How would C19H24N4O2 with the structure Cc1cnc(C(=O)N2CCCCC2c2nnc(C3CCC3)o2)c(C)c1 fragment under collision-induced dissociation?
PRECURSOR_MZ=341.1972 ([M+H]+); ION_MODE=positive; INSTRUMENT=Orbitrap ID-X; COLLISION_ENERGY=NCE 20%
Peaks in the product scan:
#mass	I	Ion
124.0756	0.03
152.0704	0.33
204.1130	0.06	C11H14N3O+
217.1338	1.00	C13H17N2O+
258.1240	0.04
341.1964	0.36	C19H25N4O2+
